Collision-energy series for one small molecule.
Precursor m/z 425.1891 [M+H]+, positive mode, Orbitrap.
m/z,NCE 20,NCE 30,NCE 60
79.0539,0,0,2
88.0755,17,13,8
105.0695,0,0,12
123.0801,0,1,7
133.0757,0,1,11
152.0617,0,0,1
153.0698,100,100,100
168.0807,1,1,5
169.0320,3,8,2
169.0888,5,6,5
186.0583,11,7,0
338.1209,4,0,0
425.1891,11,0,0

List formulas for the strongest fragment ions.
186.0583 C8H12NO2S+, 153.0698 C12H9+, 105.0695 C8H9+, 88.0755 C4H10NO+
Based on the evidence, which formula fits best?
C24H28N2O3S
Propose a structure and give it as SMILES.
Cc1ccc(S(=O)(=O)NCC(c2cccc3ccccc23)N2CCOCC2)cc1C
